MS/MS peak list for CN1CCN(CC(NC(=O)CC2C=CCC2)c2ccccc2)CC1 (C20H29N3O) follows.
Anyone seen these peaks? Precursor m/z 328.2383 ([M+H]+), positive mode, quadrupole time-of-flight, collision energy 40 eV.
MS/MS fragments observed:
abundant [over 30%]: [120.0809 [C8H10N+]]
less abundant [5 to 30%]: [103.0545 [C8H7+]; 105.0701 [C8H9+]; 160.1125 [C11H14N+]; 203.1549 [C13H19N2+]; 228.1388 [C15H18NO+]]
low abundance [up to 5%]: [101.1076 [C5H13N2+]; 162.0917 [C10H12NO+]]
